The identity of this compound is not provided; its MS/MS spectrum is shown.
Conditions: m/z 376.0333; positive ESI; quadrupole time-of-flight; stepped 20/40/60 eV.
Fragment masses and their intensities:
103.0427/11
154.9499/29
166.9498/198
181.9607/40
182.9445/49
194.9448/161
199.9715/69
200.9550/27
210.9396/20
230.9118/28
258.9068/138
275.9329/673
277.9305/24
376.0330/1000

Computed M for [M+H]+: 376.0333 - 1.0073 = 375.0260
The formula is C13H18BrN3O3S (+2.1 ppm, RDBE 6).
Product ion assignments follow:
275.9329 C8H7BrNO3S+, loss of C5H12N2
258.9068 C8H4BrO3S+, loss of C5H15N3
194.9448 C8H4BrO+, loss of C5H15N3O2S
166.9498 C7H4Br+, loss of C6H15N3O3S
Identified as c1c(Br)cc(C(=O)N(C)C2CCNC2)c(C)c1S(N)(=O)=O (molecular formula C13H18BrN3O3S).
